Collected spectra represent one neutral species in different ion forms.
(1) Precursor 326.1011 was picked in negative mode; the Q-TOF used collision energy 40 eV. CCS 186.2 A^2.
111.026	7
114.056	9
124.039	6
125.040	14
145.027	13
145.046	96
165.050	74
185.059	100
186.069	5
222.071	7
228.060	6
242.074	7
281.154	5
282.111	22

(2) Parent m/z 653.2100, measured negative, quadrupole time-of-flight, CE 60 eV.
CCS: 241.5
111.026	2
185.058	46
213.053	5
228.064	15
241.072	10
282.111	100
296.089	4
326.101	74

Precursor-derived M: 327.1084 from 326.1011 as [M-H]-, 327.1086 from 653.2100 as [2M-H]-.
Q: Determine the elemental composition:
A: C16H16F3NO3
Q: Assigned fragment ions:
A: from the [2M-H]- precursor, 326.101 C16H15F3NO3-, 282.111 C15H15F3NO-, 228.064 C11H9F3NO-, 185.058 C10H8F3-
Q: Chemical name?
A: 1-{2-[4-(trifluoromethyl)phenyl]cyclopropanecarbonyl}pyrrolidine-3-carboxylic acid
Q: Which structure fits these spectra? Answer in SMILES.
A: c1cc(C(F)(F)F)ccc1C1CC1C(=O)N1CCC(C(=O)O)C1
